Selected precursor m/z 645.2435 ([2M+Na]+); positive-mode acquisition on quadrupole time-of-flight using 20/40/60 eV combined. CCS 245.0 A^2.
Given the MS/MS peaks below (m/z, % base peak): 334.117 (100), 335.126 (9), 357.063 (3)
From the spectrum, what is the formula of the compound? C17H17N3O3
Main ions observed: 334.117 C17H17N3NaO3+
Top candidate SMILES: Cc1cc(-c2cc(C(=O)NC3CC3)c3c(C)noc3n2)c(C)o1
